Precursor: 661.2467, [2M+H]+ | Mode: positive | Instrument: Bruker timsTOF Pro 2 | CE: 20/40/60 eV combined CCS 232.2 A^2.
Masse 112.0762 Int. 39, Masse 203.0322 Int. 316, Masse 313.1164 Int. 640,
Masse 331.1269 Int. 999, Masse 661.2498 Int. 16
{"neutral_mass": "330.1191", "formula": "C15H17F3N2O3", "fragments": "331.1269 C15H18F3N2O3+; 313.1164 C15H16F3N2O2+; 112.0762 C6H10NO+", "smiles": "O=C1CCCC(CNC(=O)c2cccc(OCC(F)(F)F)c2)N1"}
